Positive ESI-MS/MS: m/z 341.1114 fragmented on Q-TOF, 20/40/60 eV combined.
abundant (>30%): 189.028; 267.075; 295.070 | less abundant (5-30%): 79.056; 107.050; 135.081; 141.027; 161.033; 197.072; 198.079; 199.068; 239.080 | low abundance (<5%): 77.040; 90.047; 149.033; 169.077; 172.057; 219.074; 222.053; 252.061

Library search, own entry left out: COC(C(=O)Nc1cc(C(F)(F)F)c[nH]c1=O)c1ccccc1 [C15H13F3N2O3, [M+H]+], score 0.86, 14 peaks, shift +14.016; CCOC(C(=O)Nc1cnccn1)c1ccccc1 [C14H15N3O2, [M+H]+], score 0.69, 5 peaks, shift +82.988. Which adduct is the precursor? [M+H]+. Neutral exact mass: 340.1035. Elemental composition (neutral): C16H15F3N2O3. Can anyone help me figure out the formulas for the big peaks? 295.070 C14H10F3N2O2+; 267.075 C13H10F3N2O+; 198.079 C12H10N2O+; 189.028 C7H4F3N2O+; 161.033 C6H4F3N2+. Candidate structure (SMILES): CCOC(C(=O)Nc1cc(C(F)(F)F)c[nH]c1=O)c1ccccc1.
